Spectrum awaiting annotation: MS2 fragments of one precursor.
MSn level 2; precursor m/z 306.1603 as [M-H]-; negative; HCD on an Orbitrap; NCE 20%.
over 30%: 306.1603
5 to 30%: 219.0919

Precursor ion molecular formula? C19H20N3O-
Identify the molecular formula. C19H21N3O
Which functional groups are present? amide, benzene ring, imidazole
Structure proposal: CC(C)C(=O)NC(Cc1ccccc1)c1nc2ccccc2[nH]1
